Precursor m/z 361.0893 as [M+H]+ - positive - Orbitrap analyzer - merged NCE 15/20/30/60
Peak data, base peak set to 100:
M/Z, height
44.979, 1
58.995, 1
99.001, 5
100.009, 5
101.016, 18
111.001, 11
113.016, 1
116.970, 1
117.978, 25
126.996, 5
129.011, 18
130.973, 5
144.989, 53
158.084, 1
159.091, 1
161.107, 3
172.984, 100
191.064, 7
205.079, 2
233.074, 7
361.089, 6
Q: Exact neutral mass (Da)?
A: 360.0827
Q: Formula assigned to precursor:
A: C15H17N6OS2+
Q: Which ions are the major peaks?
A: 172.984 C5H5N2OS2+, 144.989 C4H5N2S2+, 129.011 C4H5N2OS+
Q: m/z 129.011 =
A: C4H5N2OS+
Q: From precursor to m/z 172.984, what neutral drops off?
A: C10H12N4
Q: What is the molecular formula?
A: C15H16N6OS2
Q: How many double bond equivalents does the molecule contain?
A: 11
Q: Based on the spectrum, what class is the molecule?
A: Tetrazoles
Q: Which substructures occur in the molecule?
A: amide; thioether; benzene ring; thiazole
Q: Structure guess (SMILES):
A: Cc1cc(C)c(-n2nnnc2SCC(=O)Nc2nccs2)c(C)c1
